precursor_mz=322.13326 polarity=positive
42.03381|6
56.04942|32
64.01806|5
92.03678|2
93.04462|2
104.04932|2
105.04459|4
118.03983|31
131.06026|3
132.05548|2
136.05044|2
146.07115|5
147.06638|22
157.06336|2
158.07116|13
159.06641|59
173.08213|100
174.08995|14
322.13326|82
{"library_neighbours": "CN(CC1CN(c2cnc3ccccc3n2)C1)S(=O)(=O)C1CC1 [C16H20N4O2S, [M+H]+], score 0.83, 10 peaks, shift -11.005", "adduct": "[M+H]+", "candidate_formulas": "C14H19N5O2S (+0.1 ppm), C9H22F2N3O5P (-1.7 ppm), C12H21FN3O4P (+1.9 ppm), C11H17F6N3O (-5.0 ppm); 23 CHNOPSFCl formulas within 5 ppm", "formula": "C14H19N5O2S", "fragments": "173.08213 C9H9N4+, 159.06641 C8H7N4+, 147.06638 C7H7N4+, 118.03983 C6H4N3+, 56.04942 C3H6N+", "groups": "sulfonamide; pyrimidine", "smiles": "CN(CC1CN(c2ncnc3[nH]ccc23)C1)S(=O)(=O)C1CC1", "instrument": "Orbitrap ID-X, MSn scans merged into one pseudo-MS2", "collision_energy": "NCE 20/40/45/60 merged"}
